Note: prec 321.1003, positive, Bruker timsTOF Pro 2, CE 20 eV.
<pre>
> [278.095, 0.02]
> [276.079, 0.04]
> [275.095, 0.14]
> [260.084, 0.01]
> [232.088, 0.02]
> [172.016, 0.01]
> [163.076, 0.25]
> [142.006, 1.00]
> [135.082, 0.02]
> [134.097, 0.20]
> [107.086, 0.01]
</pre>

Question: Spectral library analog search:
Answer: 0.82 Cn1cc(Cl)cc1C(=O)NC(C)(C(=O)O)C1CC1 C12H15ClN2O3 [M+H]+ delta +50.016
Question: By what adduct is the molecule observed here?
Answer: [M+H]+
Question: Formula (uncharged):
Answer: C16H17ClN2O3
Question: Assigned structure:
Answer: Cc1cc(C)cc(C(NC(=O)c2cc(Cl)cn2C)C(=O)O)c1
